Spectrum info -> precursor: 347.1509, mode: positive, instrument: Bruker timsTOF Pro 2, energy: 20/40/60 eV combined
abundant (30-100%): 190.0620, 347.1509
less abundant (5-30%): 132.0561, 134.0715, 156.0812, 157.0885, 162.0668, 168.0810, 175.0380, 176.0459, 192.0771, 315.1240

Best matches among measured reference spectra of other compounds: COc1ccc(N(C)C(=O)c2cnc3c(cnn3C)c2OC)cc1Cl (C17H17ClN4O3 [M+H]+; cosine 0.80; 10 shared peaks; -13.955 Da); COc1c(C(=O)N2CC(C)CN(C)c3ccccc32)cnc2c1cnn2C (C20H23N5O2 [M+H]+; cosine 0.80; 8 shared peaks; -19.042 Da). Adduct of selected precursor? [M+H]+. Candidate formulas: C17H19FN4O3 (-1.4 ppm), C20H18N4O2 (+1.9 ppm), C15H18F4N4O (+5.6 ppm); 72 CHNOPSFCl formulas within 10 ppm. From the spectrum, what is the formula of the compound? C20H18N4O2. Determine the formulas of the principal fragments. 192.0771 C9H10N3O2+; 190.0620 C9H8N3O2+; 176.0459 C8H6N3O2+; 162.0668 C8H8N3O+; 132.0561 C7H6N3+. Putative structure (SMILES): COc1c(C(=O)N(C)c2cccc3ccccc23)cnc2c1cnn2C.
